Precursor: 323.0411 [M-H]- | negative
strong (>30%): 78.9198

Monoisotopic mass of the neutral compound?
324.0473
Formula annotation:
C14H17BrN2O2
Peak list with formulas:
78.9198 Br-
What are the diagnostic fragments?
78.9198 = bromide
RDBE:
7
Write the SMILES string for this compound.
C=C(C)C1OCCC1CNC(=O)c1ccncc1Br
Instrument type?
Bruker timsTOF Pro 2
Energy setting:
40 eV
Collision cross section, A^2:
166.2
